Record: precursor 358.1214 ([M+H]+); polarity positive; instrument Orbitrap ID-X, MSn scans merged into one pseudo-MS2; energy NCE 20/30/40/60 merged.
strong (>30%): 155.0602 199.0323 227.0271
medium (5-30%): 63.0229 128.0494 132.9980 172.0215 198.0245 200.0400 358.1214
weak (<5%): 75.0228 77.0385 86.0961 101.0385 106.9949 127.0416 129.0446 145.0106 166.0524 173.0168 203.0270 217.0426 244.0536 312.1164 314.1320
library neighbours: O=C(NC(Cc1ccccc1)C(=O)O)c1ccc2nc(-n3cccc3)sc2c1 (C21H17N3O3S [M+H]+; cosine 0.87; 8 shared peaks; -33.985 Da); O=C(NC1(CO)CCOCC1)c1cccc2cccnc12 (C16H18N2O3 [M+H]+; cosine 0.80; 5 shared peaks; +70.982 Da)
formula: C18H19N3O3S
class: Carboxylic acids and derivatives / Amino acids, peptides, and analogues
smiles: CCC(C)C(NC(=O)c1ccc2nc(-n3cccc3)sc2c1)C(=O)O
name: N-{[2-(1H-Pyrrol-1-yl)-1,3-benzothiazol-6-yl]carbonyl}-L-isoleucine
